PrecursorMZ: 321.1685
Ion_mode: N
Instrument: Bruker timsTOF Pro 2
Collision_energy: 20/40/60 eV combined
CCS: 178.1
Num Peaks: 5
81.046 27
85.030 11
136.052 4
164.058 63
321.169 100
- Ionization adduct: [M-H]-
- Formula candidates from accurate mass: C14H22N6O3 (+1.4 ppm), C11H23FN6O4 (-2.2 ppm), C16H31ClO2S (+7.6 ppm), C19H30S2 (-9.7 ppm); 27 CHNOPSFCl formulas within 10 ppm
- Which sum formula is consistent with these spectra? C14H22N6O3
- Substructures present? urea; morpholine
- In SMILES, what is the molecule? CC1CN(C(=O)NCc2nnnn2C2CC2)CC2(CCOC2)O1
